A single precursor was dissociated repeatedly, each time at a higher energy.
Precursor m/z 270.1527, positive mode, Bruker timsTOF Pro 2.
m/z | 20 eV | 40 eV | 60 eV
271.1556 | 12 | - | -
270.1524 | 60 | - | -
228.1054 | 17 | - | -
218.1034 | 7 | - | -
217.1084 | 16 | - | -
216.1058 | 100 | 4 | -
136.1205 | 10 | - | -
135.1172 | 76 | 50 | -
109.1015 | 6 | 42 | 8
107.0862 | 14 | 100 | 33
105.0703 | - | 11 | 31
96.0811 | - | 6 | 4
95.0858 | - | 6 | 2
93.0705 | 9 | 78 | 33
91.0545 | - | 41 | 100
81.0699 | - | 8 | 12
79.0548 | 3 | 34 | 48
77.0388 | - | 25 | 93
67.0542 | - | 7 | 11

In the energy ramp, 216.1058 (C10H18NO2S+) starts as the base peak and 91.0545 (C7H7+) ends as it.
1. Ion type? [M+H]+
2. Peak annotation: 228.1054 C11H18NO2S+; 216.1058 C10H18NO2S+; 135.1172 C10H15+; 109.1015 C8H13+; 107.0862 C8H11+; 105.0703 C8H9+; 93.0705 C7H9+; 91.0545 C7H7+
3. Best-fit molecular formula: C14H23NO2S
4. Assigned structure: CC1(C)C2CCC13CS(=O)(=O)N(CC1CC1)C3C2
